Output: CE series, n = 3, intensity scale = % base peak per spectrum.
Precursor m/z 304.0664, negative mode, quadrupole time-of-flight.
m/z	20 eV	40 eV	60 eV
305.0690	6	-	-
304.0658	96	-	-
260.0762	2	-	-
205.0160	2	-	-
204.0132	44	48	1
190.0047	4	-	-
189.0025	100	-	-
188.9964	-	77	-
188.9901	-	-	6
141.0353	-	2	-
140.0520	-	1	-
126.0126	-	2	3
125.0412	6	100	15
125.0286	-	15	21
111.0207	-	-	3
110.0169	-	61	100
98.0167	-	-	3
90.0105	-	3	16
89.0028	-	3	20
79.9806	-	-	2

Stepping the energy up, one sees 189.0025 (C7H6FO3S-) lose its lead to 110.0169 (C6H3FO-).
Which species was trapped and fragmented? [M-H]-. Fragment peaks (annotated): 204.0132 C7H7FNO3S-, 189.0025 C7H6FO3S-, 125.0412 C7H6FO-, 110.0169 C6H3FO-, 90.0105 C6H2O-, 89.0028 C6HO-. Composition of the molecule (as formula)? C12H16FNO5S. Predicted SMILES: c1c(S(=O)(=O)NC(C(=O)O)C(C)C)ccc(F)c1OC.
